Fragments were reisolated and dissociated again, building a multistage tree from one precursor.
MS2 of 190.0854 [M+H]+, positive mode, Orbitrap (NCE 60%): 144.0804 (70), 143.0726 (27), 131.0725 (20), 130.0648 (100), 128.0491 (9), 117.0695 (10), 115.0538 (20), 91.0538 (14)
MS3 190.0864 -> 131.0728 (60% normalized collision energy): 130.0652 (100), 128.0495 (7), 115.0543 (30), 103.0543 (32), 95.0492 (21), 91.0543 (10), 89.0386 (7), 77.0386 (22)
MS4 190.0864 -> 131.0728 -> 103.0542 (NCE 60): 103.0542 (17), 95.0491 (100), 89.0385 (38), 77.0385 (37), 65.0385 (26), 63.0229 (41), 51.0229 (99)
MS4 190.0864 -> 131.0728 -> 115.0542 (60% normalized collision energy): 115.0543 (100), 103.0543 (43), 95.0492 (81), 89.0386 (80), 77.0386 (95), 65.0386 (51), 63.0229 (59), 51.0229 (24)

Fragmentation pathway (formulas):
C11H12NO2+ -(C2H3O2)-> C9H9N+ -(CH2N)-> C8H7+
C11H12NO2+ -(C2H3O2)-> C9H9N+ -(H2N)-> C9H7+
Q: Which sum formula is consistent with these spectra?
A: C11H11NO2
Q: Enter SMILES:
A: Cc1cc2ccccc2n1CC(=O)O
